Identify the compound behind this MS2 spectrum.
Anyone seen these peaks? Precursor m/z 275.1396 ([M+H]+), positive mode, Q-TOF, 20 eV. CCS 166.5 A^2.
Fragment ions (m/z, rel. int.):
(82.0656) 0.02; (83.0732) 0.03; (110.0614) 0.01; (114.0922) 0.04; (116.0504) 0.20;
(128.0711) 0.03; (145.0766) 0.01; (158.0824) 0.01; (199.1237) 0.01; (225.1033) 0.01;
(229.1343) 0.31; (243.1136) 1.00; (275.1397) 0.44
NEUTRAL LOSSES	CH4O (methanol) to 243.1136, CH2O2 (formic acid (or H2O + CO)) to 229.1343
FORMULA	C15H18N2O3
SMILES	COCC1(C(=O)O)CCCN1Cc1cccc(C#N)c1
